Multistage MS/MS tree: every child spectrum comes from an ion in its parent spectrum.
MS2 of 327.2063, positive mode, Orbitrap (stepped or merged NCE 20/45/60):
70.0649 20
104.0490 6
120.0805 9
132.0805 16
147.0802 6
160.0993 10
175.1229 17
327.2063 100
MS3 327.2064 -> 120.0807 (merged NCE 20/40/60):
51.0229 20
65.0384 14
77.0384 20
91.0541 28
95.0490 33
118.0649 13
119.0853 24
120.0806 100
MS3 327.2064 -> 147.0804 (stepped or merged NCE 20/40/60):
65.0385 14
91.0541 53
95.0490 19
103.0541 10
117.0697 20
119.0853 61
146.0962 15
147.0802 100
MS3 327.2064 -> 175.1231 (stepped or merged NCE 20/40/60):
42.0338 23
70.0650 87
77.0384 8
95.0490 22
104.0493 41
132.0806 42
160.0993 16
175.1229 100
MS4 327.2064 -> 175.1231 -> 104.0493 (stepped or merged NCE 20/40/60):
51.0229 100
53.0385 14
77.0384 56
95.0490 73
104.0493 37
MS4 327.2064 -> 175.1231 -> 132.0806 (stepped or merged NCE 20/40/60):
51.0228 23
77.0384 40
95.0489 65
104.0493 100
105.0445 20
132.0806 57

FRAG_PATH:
C20H27N2O2+ -(C12H17NO2)-> C8H10N+
C20H27N2O2+ -(C10H16N2O)-> C10H11O+
C20H27N2O2+ -(C9H12O2)-> C11H15N2+ -(C4H9N)-> C7H6N+
C20H27N2O2+ -(C9H12O2)-> C11H15N2+ -(C2H5N)-> C9H10N+
Adduct	[M+H]+
Formula	C20H26N2O2
Smiles	c1cc(C)ccc1OCC(O)CN1CCN(c2ccccc2)CC1
